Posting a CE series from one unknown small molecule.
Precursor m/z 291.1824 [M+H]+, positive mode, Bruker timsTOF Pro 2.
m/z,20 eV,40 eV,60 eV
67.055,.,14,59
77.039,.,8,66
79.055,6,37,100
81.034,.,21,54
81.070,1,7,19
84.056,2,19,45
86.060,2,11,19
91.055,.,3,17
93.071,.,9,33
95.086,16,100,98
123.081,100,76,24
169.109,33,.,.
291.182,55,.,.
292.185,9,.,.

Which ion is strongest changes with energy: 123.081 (C8H11O+) at the low end, 79.055 (C6H7+) at the high end.
Fragments: 169.109 C7H13N4O+, 123.081 C8H11O+, 95.086 C7H11+, 93.071 C7H9+, 91.055 C7H7+, 86.060 C4H8NO+, 84.056 C3H6N3+, 81.070 C6H9+
Formula: C15H22N4O2
Smiles: Cn1ncnc1C1COCCN1C(=O)C1C2CCCCC21
